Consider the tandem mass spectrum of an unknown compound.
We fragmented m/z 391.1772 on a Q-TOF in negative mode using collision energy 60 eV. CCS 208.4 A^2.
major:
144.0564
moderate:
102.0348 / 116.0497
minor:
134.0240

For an [M-H]- ion, the uncharged species has mass 391.1772 + 1.0073 = 392.1845 Da.
Candidate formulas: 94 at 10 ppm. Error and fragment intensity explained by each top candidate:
C12H22F2N10O3 +0.1 ppm, 100%
C14H28N6O5S +0.7 ppm, 100%
C22H24N4O3 -0.9 ppm, 100%
C17H25ClN8O +1.3 ppm, 100%
Parsimony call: C22H24N4O3 (-0.9 ppm, RDBE 13) beats C12H22F2N10O3, which covers the fragments equally but needs more heteroatom kinds.
Fragment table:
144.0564 C8H6N3-, loss of C14H17NO3
116.0497 C8H6N-, loss of C14H17N3O3
Answer: N-[1-(2,3-dihydro-1,4-benzodioxin-6-yl)-2-methylpropyl]-2-(3-phenyl-1H-1,2,4-triazol-1-yl)acetamide; C22H24N4O3; CC(C)C(NC(=O)Cn1cnc(-c2ccccc2)n1)c1ccc2c(c1)OCCO2
